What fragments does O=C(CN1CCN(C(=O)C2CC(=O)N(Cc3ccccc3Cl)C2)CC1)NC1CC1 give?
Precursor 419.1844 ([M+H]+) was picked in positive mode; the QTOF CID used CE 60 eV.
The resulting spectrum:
70.065	4	C4H8N+
82.065	2	C5H8N+
84.068	3	C4H8N2+
89.039	5	C7H5+
97.076	3	C5H9N2+
98.060	2	C5H8NO+
98.084	5	C5H10N2+
99.092	18	C5H11N2+
124.076	4	C7H10NO+
125.016	100	C7H6Cl+
126.056	3	C6H8NO2+
127.087	10	C6H11N2O+
153.102	5	C8H13N2O+
181.097	6	C9H13N2O2+
